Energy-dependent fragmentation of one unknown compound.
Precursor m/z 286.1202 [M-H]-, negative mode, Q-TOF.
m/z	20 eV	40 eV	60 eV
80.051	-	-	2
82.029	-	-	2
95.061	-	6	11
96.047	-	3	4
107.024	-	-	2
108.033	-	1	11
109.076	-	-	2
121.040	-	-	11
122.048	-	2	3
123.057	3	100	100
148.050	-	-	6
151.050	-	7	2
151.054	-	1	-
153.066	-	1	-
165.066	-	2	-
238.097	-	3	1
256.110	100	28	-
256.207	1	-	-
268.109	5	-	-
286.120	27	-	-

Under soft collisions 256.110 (C14H14N3O2-) leads; under hard collisions 123.057 (C6H7N2O-) leads.
1. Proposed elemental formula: C15H17N3O3
2. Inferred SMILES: Cc1[nH]c(=O)c(C(=O)NC(CO)c2ccccc2)nc1C
3. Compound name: N-(2-hydroxy-1-phenylethyl)-5,6-dimethyl-3-oxo-3,4-dihydropyrazine-2-carboxamide
